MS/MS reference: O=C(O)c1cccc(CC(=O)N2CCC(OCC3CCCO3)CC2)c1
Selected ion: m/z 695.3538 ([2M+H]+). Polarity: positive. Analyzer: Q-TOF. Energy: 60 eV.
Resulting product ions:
246.1134 100 C14H16NO3+
84.0817 50 C5H10N+
228.1029 49 C14H14NO2+
348.1806 15 C19H26NO5+
230.1189 2 C14H16NO2+
135.0438 2 C8H7O2+
